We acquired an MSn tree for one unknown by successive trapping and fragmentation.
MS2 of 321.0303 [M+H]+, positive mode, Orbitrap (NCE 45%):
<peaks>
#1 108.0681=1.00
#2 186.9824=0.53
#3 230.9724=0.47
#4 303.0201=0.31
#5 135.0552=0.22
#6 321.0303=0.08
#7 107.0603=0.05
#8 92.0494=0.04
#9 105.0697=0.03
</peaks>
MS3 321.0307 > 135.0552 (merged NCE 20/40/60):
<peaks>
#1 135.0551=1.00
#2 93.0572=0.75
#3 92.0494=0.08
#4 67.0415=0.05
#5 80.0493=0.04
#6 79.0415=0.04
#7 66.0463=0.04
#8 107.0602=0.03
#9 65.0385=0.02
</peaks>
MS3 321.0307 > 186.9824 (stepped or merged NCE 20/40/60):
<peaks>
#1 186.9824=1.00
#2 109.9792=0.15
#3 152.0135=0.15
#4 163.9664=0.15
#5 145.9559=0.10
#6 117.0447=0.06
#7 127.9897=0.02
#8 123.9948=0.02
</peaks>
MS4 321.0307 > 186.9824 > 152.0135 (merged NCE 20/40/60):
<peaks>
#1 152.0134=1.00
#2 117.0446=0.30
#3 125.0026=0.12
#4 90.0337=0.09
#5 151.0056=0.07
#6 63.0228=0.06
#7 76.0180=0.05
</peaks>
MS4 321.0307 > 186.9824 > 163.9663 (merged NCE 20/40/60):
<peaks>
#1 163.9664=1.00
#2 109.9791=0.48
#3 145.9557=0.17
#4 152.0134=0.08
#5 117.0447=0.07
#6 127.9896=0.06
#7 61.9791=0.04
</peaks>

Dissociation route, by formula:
C14H11Cl2N4O+ -(C7H4Cl2N2)-> C7H7N2O+
C14H11Cl2N4O+ -(C7H6N2O)-> C7H5Cl2N2+ -(Cl)-> C7H5ClN2+
Formula	C14H10Cl2N4O
Smiles	O=C(NCc1ccncc1)c1cn2cc(Cl)cc(Cl)c2n1
